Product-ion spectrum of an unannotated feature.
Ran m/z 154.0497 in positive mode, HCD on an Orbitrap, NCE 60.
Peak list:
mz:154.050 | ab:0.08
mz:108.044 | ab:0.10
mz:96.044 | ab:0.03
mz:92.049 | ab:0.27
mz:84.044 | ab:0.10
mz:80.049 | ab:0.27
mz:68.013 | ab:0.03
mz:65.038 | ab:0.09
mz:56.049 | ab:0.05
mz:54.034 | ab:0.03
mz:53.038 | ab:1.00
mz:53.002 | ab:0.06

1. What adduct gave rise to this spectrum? [M+H]+
2. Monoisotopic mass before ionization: 153.0426
3. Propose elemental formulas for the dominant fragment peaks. 108.044 C6H6NO+, 92.049 C6H6N+, 80.049 C5H6N+
4. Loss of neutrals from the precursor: CH2O2 (formic acid (or H2O + CO)) to 108.044
5. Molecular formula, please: C7H7NO3
6. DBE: 5
7. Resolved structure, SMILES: Cc1c[nH]cc(C(=O)O)c1=O
